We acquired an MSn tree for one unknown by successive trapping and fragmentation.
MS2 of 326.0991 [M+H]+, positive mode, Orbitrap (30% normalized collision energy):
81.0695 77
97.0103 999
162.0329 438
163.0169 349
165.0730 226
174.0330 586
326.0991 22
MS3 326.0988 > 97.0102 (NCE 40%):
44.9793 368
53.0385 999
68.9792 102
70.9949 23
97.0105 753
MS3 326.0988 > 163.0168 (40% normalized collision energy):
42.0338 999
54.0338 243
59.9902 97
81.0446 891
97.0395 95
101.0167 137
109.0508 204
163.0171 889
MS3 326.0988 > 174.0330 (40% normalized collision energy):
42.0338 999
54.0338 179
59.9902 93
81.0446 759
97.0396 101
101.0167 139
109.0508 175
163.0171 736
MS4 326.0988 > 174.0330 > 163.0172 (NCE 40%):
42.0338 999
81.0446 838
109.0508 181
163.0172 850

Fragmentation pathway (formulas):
C14H20N3O2S2+ -(C9H15N3O2S)-> C5H5S+
C14H20N3O2S2+ -(C9H12S)-> C5H8N3O2S+
1. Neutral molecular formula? C14H19N3O2S2
2. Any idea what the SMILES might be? Cn1cnc(S(=O)(=O)NCC2(c3cccs3)CCCC2)c1
